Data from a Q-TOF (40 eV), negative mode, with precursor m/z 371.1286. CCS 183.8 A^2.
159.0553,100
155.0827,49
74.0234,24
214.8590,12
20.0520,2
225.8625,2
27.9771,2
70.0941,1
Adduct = [M+Cl]-
Candidate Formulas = C16H21FN4O3 (-1.7 ppm), C11H21F5N4O2 (+2.2 ppm), C17H25N2O3P (-3.2 ppm), C11H25ClN8S (-5.8 ppm), C15H16N10 (+9.7 ppm); 44 CHNOPSFCl formulas within 10 ppm
Formula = C16H21FN4O3
Fragments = 159.0553 C9H7N2O-; 155.0827 C7H11N2O2-; 74.0234 C2H4NO2-
Smiles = CN1C(=O)COC(C(=O)NCC2CC(F)CN2)C1c1cccnc1
